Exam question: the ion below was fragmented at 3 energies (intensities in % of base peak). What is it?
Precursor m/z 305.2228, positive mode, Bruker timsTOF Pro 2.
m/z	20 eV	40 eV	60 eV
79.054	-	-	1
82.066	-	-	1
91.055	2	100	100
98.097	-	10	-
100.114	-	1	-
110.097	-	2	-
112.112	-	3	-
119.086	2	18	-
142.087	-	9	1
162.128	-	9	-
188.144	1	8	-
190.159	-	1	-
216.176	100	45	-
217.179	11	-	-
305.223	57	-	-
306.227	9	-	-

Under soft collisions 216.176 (C15H22N+) leads; under hard collisions 91.055 (C7H7+) leads.
ADDUCT	[M+H]+
FRAGMENTS	216.176 C15H22N+, 119.086 C9H11+, 91.055 C7H7+
FORMULA	C18H28N2O2
SMILES	CC(CN1CCCC(N(C)CC(=O)O)CC1)c1ccccc1
